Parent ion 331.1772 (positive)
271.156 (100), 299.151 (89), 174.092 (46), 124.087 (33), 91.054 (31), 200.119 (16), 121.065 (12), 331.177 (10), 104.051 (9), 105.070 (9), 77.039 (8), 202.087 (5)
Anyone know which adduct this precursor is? [M+H]+
Candidate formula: C17H22N4O3
Fragment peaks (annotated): 299.151 C16H19N4O2+, 271.156 C15H19N4O+, 174.092 C11H12NO+, 124.087 C6H10N3+, 121.065 C8H9O+, 105.070 C8H9+, 104.051 C7H6N+, 91.054 C7H7+
What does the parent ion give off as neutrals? CH4O (methanol) to 299.151
Structure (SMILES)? c1ccccc1C(OC)C(=O)N1CCOC(c2nc(CC)n[nH]2)C1
Which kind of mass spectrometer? Bruker timsTOF Pro 2
CE: stepped 20/40/60 eV
Collision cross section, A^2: 170.7
